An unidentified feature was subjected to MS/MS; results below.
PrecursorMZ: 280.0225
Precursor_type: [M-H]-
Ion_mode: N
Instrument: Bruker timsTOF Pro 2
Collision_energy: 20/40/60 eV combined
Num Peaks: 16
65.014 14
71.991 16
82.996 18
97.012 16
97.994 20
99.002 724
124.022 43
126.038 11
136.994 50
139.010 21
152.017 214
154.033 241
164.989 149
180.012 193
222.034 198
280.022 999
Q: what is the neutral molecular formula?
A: C11H11N3O2S2
Q: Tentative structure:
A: CN(CC(=O)Nc1nccs1)C(=O)c1ccsc1
